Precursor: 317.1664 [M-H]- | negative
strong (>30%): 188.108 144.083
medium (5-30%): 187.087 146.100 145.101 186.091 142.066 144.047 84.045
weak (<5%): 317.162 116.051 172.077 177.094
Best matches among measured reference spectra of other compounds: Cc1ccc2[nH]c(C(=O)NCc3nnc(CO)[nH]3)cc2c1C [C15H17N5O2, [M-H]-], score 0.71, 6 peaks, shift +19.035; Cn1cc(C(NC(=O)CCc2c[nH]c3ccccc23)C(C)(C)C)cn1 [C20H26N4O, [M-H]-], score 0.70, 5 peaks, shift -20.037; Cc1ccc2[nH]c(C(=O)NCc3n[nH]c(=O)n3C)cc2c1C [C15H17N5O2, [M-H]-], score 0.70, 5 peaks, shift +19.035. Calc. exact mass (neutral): 318.1732. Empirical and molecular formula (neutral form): C21H22N2O. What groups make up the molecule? amide; benzene ring; indole. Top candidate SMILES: O=C(CCc1c[nH]c2ccccc12)NC1CCCc2ccccc21. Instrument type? Bruker timsTOF Pro 2. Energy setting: 40 eV. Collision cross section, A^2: 174.3.
